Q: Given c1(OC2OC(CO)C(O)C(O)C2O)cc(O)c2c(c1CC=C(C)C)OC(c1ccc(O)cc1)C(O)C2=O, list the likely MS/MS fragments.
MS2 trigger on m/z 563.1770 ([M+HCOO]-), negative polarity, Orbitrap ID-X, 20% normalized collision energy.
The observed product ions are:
m/z 327.122 : 7 / 355.116 : 100 / 397.022 : 2 / 489.175 : 5 / 517.170 : 9.
